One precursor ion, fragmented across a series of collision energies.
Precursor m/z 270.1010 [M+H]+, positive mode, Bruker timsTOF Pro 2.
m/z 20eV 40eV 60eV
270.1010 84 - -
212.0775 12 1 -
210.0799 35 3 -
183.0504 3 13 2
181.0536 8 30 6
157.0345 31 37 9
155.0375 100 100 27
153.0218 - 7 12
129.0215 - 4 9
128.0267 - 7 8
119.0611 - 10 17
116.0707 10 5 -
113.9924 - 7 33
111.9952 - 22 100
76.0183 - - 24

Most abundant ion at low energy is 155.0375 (C7H8ClN2+); at high energy it is 111.9952 (C5H3ClN+).
Formula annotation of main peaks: 210.0799 C10H13ClN3+, 181.0536 C9H10ClN2+, 155.0375 C7H8ClN2+, 153.0218 C7H6ClN2+, 119.0611 C7H7N2+, 116.0707 C5H10NO2+, 111.9952 C5H3ClN+, 76.0183 C5H2N+
Formula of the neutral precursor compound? C12H16ClN3O2
Write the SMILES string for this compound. O=C(O)CCN1CCN(c2ccc(Cl)cn2)CC1
